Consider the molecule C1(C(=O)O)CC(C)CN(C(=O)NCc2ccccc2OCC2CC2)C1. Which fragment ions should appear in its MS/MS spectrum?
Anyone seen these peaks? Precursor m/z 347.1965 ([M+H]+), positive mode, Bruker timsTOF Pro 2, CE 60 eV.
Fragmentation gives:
98.0971,100
91.0551,62
107.0500,46
105.0704,39
79.0546,24
77.0389,24
81.0703,19
133.0654,15
119.0499,13
126.0923,12
131.0502,11
142.0874,9
146.0726,7
132.0567,7
145.0654,7
103.0548,6
141.1025,5
70.0655,5
128.0625,5
121.0654,5
